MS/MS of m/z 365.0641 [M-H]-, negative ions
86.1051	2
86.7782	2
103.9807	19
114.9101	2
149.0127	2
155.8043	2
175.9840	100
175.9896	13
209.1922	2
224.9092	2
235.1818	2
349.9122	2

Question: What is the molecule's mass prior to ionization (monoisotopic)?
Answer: 366.0708
Question: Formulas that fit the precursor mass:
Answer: C13H19O10P (-0.6 ppm), C16H18N2O4S2 (+1.6 ppm), C11H13F3N6O3S (-2.2 ppm); 159 CHNOPSFCl formulas within 10 ppm
Question: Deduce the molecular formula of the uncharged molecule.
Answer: C16H18N2O4S2
Question: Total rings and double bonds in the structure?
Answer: 9
Question: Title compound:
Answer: N-[4-(cyclopropylmethoxy)phenyl]-3-methyl-5-sulfamoylthiophene-2-carboxamide
Question: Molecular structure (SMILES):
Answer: Cc1cc(S(N)(=O)=O)sc1C(=O)Nc1ccc(OCC2CC2)cc1
Question: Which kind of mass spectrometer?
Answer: Bruker timsTOF Pro 2
Question: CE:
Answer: 40 eV
Question: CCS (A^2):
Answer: 199.5
